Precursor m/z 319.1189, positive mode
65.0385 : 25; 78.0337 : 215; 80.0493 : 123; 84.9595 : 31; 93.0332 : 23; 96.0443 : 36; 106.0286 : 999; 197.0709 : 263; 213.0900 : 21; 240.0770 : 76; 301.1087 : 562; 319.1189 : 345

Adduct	[M+H]+
Formula	C18H14N4O2
Smiles	O=C(Nc1ccccc1NC(=O)c1cccnc1)c1cccnc1
Instrument	Orbitrap ID-X
Collision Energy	45% (normalized)
